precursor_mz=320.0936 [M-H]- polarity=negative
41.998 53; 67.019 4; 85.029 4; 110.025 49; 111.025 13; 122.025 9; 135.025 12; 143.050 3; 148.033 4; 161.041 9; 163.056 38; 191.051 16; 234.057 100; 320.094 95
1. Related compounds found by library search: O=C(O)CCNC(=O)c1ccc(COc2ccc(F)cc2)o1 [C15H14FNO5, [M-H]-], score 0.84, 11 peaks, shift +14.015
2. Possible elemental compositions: C16H16FNO5 (-1.2 ppm), C9H13F2N7O4 (+3.6 ppm), C11H19N3O6S (+4.4 ppm); 27 CHNOPSFCl formulas within 5 ppm
3. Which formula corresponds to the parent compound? C16H16FNO5
4. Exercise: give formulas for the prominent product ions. 234.057 C12H9FNO3-; 191.051 C11H8FO2-; 163.056 C10H8FO-; 161.041 C10H6FO-; 122.025 C6H4NO2-; 111.025 C6H4FO-; 110.025 C5H4NO2-; 41.998 CNO-
5. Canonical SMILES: CC(CC(=O)O)NC(=O)c1ccc(COc2ccc(F)cc2)o1
6. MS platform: Orbitrap ID-X
7. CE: NCE 20/30/60 merged
